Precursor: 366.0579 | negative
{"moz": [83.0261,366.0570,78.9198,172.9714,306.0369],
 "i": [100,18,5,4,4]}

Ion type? [M-H]-
So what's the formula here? C14H18BrN5O2
The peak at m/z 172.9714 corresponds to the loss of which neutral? C9H11N3O2
Functional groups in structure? amide; pyrazole; aryl bromide
Which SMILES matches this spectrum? CCc1n[nH]c(C(=O)NC(C)(c2noc(C)n2)C2CC2)c1Br
Instrument: Bruker timsTOF Pro 2
Collision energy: 20/40/60 eV combined
CCS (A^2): 183.7
